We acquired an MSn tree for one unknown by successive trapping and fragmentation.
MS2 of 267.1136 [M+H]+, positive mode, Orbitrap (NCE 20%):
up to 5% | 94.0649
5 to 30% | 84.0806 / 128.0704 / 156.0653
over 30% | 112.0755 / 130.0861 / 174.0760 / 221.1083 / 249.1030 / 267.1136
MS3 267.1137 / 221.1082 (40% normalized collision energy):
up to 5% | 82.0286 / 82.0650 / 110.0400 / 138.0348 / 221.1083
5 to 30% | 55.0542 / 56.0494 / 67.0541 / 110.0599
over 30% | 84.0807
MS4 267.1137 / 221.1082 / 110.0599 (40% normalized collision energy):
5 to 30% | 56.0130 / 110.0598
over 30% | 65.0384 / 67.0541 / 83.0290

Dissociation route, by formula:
C13H16FN2O3+, minus CH2O2 gives C12H14FN2O+, minus C6H6FN gives C6H8NO+
Q: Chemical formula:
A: C13H15FN2O3
Q: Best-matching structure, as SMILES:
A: O=C(O)C1CCCN(C(=O)Nc2ccccc2F)C1
